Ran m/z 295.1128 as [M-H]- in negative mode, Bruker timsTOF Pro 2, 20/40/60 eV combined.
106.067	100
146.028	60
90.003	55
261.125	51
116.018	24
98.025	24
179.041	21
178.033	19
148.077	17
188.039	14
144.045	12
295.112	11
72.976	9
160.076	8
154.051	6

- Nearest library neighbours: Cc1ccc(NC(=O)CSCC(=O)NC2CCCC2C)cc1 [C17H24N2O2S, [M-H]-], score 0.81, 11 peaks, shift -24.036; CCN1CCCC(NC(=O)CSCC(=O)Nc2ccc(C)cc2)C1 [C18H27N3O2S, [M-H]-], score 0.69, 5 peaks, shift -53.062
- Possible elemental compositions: C14H20N2O3S (+2.1 ppm), C8H21N6O2PS (+5.6 ppm), C16H18F2O3 (-7.8 ppm), C15H21O4P (+7.9 ppm); 32 CHNOPSFCl formulas within 10 ppm
- Which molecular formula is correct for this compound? C14H20N2O3S
- Top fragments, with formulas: 146.028 C5H8NO2S-; 106.067 C7H8N-; 90.003 C2H4NOS-
- Detected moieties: amide, alcohol, thioether, benzene ring
- Structure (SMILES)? O=C(CSCC(=O)Nc1ccc(C)cc1)NCCCO
